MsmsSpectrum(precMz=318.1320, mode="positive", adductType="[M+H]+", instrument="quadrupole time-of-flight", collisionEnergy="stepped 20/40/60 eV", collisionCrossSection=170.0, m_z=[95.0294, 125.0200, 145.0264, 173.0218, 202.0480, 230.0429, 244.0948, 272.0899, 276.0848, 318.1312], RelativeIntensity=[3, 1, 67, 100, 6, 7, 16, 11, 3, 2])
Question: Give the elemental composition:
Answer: C15H18F3NO3
Question: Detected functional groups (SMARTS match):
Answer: ester, amide, benzene ring, trifluoromethyl
Question: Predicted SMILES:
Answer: CCOC(=O)CN(C(=O)c1ccc(C(F)(F)F)cc1)C(C)C
